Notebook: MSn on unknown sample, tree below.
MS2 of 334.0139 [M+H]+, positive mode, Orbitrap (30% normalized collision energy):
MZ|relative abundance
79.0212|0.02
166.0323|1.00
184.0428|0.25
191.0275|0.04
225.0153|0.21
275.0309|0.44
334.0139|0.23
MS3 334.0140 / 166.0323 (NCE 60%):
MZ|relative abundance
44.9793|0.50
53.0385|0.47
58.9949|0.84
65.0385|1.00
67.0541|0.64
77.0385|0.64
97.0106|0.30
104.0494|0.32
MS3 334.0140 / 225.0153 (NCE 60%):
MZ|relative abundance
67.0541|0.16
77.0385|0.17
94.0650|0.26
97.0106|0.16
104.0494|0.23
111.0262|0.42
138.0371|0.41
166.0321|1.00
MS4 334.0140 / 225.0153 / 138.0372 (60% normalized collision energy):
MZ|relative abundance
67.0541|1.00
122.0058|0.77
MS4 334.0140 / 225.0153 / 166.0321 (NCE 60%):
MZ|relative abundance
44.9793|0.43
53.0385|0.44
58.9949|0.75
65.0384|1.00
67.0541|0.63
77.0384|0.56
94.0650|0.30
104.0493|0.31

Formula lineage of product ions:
C14H12N3OS3+, minus C5H3NS gives C9H9N2OS2+, minus CHNS gives C8H8NOS+
- Best-fit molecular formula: C14H11N3OS3
- Proposed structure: Cc1sc2nc3n(c(=O)c2c1C)N=C(c1cccs1)CS3
